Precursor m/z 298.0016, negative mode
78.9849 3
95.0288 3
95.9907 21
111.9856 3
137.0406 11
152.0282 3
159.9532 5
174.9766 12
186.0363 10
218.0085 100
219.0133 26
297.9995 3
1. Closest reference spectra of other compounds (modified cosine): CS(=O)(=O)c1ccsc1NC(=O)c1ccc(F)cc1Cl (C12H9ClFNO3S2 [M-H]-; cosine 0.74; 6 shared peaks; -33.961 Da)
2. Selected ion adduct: [M-H]-
3. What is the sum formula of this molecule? C12H10FNO3S2
4. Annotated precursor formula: C12H9FNO3S2-
5. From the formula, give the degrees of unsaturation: 8
6. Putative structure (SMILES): CS(=O)(=O)c1ccsc1NC(=O)c1cccc(F)c1
7. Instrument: Bruker timsTOF Pro 2
8. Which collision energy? 40 eV
9. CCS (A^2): 169.6
